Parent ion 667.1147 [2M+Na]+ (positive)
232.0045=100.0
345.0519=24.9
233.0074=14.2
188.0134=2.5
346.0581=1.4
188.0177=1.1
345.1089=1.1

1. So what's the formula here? C14H14N2O5S
2. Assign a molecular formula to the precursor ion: C28H28N4NaO10S2+
3. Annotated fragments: 345.0519 C14H14N2NaO5S+
4. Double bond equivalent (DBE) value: 9
5. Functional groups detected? carboxylic acid, amide, morpholine, thiophene
6. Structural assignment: O=C(O)C1COCCN1C(=O)Cc1coc(-c2cccs2)n1
7. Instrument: Bruker timsTOF Pro 2
8. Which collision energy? 60 eV
9. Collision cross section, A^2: 230.3
